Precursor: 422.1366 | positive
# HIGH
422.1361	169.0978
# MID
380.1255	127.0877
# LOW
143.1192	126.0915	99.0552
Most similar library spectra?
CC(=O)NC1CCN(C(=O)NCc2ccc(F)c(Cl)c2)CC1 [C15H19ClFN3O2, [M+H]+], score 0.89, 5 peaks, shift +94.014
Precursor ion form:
[M+H]+
Formula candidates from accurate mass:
C17H21Cl2N9 (-0.9 ppm), C17H22F3N3O4S (+2.4 ppm), C15H24F5N3OS2 (+2.9 ppm), C19H21ClFN5O3 (-5.6 ppm), C12H20ClF4N7O3 (+9.7 ppm); 186 CHNOPSFCl formulas within 10 ppm
Deduce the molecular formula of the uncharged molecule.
C17H22F3N3O4S
Which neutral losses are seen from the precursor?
C2H2O (ketene) to 380.1255
functional_groups:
amide, sulfone, urea, benzene ring, piperidine, trifluoromethyl
Enter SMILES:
CC(=O)NC1CCN(C(=O)NCc2cc(C(F)(F)F)cc(S(C)(=O)=O)c2)CC1
MS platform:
Bruker timsTOF Pro 2
CE:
20 eV
Collision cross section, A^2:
218.6
